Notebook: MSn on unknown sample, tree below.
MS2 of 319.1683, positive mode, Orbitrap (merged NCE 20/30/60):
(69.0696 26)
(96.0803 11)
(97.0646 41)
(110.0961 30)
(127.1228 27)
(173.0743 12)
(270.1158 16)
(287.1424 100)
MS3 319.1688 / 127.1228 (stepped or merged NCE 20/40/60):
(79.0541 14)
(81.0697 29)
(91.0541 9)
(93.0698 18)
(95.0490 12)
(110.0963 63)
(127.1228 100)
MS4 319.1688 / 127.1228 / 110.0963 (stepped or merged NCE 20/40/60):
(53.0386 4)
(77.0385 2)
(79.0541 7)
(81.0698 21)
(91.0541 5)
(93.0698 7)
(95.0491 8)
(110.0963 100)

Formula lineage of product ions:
C14H27N2O4S+, minus C7H12O4S gives C7H15N2+, minus H3N gives C7H12N+
Which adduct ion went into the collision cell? [M+H]+. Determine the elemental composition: C14H26N2O4S. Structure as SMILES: COC1(CS(=O)(=O)N2CC3CCCC3(N)C2)CCOCC1.
